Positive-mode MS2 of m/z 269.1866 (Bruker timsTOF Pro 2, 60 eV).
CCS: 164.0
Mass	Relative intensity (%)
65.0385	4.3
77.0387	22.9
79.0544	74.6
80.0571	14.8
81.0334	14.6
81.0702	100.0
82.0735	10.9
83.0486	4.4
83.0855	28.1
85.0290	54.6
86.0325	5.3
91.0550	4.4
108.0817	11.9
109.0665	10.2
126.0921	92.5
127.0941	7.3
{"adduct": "[M+H]+", "formula": "C14H24N2O3", "smiles": "NC(=O)C1CCCC(NC(=O)CCC2CCCO2)C1"}
